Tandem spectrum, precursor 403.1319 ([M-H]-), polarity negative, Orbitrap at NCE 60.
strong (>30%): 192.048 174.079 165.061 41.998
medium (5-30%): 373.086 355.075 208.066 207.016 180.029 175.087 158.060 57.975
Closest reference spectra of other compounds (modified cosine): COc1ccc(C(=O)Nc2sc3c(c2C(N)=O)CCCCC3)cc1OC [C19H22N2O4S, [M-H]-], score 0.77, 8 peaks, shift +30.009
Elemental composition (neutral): C20H24N2O5S
Annotation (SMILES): COc1cc(C(=O)Nc2sc3c(c2C(N)=O)CCCCC3)cc(OC)c1OC
